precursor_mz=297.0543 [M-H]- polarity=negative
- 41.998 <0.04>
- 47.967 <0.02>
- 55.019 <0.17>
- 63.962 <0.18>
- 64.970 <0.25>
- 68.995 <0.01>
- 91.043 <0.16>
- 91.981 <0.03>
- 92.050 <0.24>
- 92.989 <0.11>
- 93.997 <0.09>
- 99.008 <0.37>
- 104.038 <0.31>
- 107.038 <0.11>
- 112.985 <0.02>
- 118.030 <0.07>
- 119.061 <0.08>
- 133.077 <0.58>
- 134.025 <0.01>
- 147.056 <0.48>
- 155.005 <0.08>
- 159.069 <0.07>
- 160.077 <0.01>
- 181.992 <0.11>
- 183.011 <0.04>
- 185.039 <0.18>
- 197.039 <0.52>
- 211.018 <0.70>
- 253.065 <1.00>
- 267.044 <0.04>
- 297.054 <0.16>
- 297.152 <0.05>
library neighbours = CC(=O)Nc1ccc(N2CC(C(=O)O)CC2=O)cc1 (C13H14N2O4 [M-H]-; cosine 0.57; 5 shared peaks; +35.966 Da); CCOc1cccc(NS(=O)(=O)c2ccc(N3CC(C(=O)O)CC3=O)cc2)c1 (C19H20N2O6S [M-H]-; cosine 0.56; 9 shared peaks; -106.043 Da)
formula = C12H14N2O5S
smiles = CNS(=O)(=O)c1ccc(N2CC(C(=O)O)CC2=O)cc1
instrument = Orbitrap ID-X, MSn scans merged into one pseudo-MS2
collision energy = NCE 20/30/40/60 merged
